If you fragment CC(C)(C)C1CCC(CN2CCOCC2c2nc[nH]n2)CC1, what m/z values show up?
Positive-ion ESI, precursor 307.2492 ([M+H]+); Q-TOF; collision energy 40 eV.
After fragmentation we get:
small peaks, below 5%: 307.2498 [C17H31N4O+],155.0935 [C6H11N4O+],97.1018 [C7H13+] | mid-size peaks, 5-30%: 100.0765 [C5H10NO+],86.0609 [C4H8NO+] | big peaks, above 30% of base peak: 238.2172 [C15H28NO+]
